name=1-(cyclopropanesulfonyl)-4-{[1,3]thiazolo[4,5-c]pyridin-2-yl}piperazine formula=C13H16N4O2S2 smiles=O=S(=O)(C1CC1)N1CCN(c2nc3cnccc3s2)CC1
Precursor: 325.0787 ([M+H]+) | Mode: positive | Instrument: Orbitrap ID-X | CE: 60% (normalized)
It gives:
68.0492  3 (C4H6N+) / 69.0570  9 (C4H7N+) / 136.0086  21 (C6H4N2S+) / 137.0165  10 (C6H5N2S+) / 150.0243  29 / 151.0195  3 (C6H5N3S+) / 152.0273  36 (C6H6N3S+) / 163.0321  4 (C8H7N2S+) / 164.0274  46 (C7H6N3S+) / 165.0352  100 (C7H7N3S+) / 178.0431  38 (C8H8N3S+) / 187.0975  8 / 191.0383  3 (C8H7N4S+) / 193.0665  4 (C9H11N3S+) / 219.0698  14 (C10H11N4S+) / 325.0786  5 (C13H17N4O2S2+)
